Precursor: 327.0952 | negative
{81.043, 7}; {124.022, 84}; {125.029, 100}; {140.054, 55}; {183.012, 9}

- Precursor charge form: [M-H]-
- What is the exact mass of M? 328.1028
- Formula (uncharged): C13H20N4O2S2
- Fragment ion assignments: 140.054 C7H10NS-, 125.029 C6H7NS-, 124.022 C6H6NS-
- What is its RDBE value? 6
- Putative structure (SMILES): CC(NS(=O)(=O)c1cnn(C)c1)c1nc(C(C)(C)C)cs1
- Common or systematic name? N-[1-(4-tert-butyl-1,3-thiazol-2-yl)ethyl]-1-methyl-1H-pyrazole-4-sulfonamide
- MS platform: Bruker timsTOF Pro 2
- Which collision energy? 60 eV
- CCS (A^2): 192.5
